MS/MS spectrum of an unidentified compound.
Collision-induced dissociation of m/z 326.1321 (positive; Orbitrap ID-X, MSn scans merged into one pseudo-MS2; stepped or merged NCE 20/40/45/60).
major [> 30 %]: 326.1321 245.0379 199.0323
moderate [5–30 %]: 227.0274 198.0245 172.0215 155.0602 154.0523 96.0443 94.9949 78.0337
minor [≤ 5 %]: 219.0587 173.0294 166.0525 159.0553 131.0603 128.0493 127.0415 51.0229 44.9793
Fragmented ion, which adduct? [M+H]+. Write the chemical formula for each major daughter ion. 227.0274 C12H7N2OS+; 199.0323 C11H7N2S+; 198.0245 C11H6N2S+; 96.0443 C5H6NO+; 78.0337 C5H4N+. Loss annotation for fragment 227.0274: C6H13N. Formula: C18H19N3OS. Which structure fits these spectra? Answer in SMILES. CC1CCCN(C(=O)c2nc3ccccn3c2-c2ccsc2)C1. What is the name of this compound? 3-METHYL-1-[3-(THIOPHEN-3-YL)IMIDAZO[1,2-A]PYRIDINE-2-CARBONYL]PIPERIDINE.
